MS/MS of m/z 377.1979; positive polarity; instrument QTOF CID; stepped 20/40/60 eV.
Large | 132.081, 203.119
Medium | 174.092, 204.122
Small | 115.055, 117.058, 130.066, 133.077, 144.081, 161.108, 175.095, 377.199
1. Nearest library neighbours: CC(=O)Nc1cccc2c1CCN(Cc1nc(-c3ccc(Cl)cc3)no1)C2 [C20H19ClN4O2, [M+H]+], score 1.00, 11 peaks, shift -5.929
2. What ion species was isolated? [M+H]+
3. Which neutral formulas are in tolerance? C22H24N4O2 (+1.9 ppm), C12H31ClFN6O2P (-3.3 ppm), C19H28ClF3N2 (+3.5 ppm), C19H30F2O3S (+6.0 ppm); 70 CHNOPSFCl formulas within 10 ppm
4. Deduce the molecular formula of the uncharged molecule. C22H24N4O2
5. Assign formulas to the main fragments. 203.119 C12H15N2O+; 174.092 C11H12NO+; 133.077 C8H9N2+; 132.081 C9H10N+; 117.058 C8H7N+
6. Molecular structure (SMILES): CCc1ccc(-c2noc(CN3CCc4c(cccc4NC(C)=O)C3)n2)cc1
7. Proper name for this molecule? N-(2-{[3-(4-ethylphenyl)-1,2,4-oxadiazol-5-yl]methyl}-1,2,3,4-tetrahydroisoquinolin-5-yl)acetamide
